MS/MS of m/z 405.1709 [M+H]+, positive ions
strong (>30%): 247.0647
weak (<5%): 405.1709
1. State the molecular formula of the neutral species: C18H24N6O3S
2. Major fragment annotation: 247.0647 C11H11N4OS+
3. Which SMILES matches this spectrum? CCOC(=O)N1CCN(C(=O)CSc2ccc(-n3nc(C)cc3C)nn2)CC1
4. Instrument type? Orbitrap ID-X
5. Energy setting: 15% (normalized)
